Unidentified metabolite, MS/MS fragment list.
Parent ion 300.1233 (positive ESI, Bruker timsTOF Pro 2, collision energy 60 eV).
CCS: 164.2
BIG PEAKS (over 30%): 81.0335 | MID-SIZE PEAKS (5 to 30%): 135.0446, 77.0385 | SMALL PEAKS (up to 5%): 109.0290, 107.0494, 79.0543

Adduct [M+H]+ -> M = 300.1233 - 1.0073 = 299.1160 Da
Of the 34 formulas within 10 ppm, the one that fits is C17H17NO4 (+0.9 ppm, RDBE 10).
Fragment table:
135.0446 C8H7O2+, loss of C9H11NO2
109.0290 C6H5O2+, loss of C11H13NO2
107.0494 C7H7O+, loss of C10H11NO3
81.0335 C5H5O+, loss of C12H13NO3
77.0385 C6H5+, loss of C11H13NO4; phenyl
So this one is N-cyclopropyl-N-[(furan-2-yl)methyl]-2,3-dihydro-1,4-benzodioxine-2-carboxamide, C17H17NO4, with SMILES O=C(C1COc2ccccc2O1)N(Cc1ccco1)C1CC1.
